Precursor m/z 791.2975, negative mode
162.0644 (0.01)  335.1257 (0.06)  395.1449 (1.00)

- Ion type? [2M-H]-
- Candidate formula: C17H19F3N6O2
- What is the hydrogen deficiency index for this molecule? 10
- Instrument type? Bruker timsTOF Pro 2
- Collision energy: 40 eV
- Collision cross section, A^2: 254.9
